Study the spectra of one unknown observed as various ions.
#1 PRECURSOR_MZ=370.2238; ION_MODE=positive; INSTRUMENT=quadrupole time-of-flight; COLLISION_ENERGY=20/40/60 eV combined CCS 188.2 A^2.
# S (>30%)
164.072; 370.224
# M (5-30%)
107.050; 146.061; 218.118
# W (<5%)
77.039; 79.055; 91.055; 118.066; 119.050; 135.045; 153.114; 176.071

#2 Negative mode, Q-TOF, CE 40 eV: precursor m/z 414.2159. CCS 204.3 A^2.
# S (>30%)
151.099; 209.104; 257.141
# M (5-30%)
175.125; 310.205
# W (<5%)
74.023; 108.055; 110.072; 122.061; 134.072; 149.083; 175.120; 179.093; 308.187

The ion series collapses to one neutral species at 369.2165 from 370.2238 as [M+H]+; 369.2177 from 414.2159 as [M+HCOO]-.
Give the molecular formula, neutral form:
C20H27N5O2
Fragmentation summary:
from the [M+H]+ precursor, 218.118 C13H16NO2+, 164.072 C9H10NO2+, 146.061 C9H8NO+, 107.050 C7H7O+, 91.055 C7H7+
Annotation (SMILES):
Cc1nc2n(n1)CC(NCc1ccccc1OCC(=O)NCC1CC1)CC2
